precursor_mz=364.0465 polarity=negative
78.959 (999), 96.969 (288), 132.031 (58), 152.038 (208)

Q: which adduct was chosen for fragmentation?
[M-H]-
Which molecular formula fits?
C10H13FN5O7P
Proposed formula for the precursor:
C10H12FN5O7P-
Assign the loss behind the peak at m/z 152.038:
C5H9O7P
Any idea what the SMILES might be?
Nc1nc(F)nc2c1ncn2C1OC(COP(=O)(O)O)C(O)C1O
Annotated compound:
fludarabine phosphate
Instrument:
Orbitrap ID-X
CE:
60% (normalized)
